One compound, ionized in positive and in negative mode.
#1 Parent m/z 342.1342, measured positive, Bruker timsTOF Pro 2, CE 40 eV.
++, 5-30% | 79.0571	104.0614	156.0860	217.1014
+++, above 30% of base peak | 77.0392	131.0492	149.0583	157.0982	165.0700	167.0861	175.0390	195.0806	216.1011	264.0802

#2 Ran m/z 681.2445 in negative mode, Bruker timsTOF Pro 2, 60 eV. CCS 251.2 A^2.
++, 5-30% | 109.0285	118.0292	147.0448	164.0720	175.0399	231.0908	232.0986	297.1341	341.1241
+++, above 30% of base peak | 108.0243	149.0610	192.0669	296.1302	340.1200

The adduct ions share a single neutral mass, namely 341.1269 from 342.1342 as [M+H]+; 341.1259 from 681.2445 as [2M-H]-.
Formula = C19H19NO5
Fragments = from the [2M-H]- precursor, 340.1200 C19H18NO5-; 296.1302 C18H18NO3-; 232.0986 C13H14NO3-; 192.0669 C10H10NO3-; 149.0610 C9H9O2-
Smiles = CC1Oc2ccccc2OC1C(=O)NCCc1cccc(C(=O)O)c1
